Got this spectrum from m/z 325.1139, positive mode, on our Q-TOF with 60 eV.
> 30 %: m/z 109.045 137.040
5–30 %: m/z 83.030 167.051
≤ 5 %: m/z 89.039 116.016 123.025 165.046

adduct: [M+H]+
precursor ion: C14H18FN4O2S+
fragments: 167.051 C9H8FO2+; 137.040 C8H6FO+; 109.045 C7H6F+
formula: C14H17FN4O2S
rdbe: 8
groups: ester, methoxy, aniline nitrogen, thioether, benzene ring, aryl fluoride
smiles: COC(=O)c1cc(F)ccc1CSc1nnc(N)n1C(C)C
name: methyl 2-({[5-amino-4-(propan-2-yl)-4H-1,2,4-triazol-3-yl]sulfanyl}methyl)-5-fluorobenzoate
